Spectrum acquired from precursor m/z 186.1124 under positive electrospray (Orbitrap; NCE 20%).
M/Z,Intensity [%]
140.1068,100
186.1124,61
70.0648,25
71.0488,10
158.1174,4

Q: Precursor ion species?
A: [M+H]+
Q: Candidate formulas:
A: C9H15NO3 (-0.4 ppm)
Q: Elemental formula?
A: C9H15NO3
Q: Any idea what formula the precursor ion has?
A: C9H16NO3+
Q: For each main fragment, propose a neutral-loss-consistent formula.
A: 158.1174 C8H16NO2+, 140.1068 C8H14NO+, 71.0488 C4H7O+, 70.0648 C4H8N+
Q: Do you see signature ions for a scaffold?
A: 70.0648 = pyrrolinium (proline/pyrrolidine immonium)
Q: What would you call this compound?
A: 3-(Oxolan-2-yl)pyrrolidine-2-carboxylic acid
Q: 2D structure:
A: O=C(O)C1NCCC1C1CCCO1
